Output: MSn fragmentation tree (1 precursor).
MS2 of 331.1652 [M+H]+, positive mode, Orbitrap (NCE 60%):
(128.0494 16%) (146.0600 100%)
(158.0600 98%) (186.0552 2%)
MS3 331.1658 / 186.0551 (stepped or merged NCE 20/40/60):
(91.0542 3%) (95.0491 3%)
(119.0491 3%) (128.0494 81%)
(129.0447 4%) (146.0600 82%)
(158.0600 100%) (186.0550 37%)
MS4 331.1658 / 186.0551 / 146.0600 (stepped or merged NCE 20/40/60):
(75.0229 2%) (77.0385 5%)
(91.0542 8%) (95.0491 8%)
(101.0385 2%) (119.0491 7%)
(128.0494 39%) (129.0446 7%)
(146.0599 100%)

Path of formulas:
C18H23N2O4+, minus C7H15NO2 gives C11H8NO2+, minus C2O gives C9H8NO+
1. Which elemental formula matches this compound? C18H22N2O4
2. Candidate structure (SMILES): CCC(CC)(NC(=O)Cn1ccc2ccccc2c1=O)C(=O)OC
